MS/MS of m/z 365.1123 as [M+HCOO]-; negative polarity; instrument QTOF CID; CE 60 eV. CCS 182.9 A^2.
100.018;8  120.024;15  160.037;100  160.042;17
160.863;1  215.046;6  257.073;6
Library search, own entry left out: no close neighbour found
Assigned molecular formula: C17H15F3N2O
Annotate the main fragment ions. 160.037 C7H5F3N-, 120.024 C7H3FN-, 100.018 C7H2N-
How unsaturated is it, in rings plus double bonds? 10
2D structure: O=C(Nc1cccc(C(F)(F)F)c1)C1Cc2ccccc2CN1
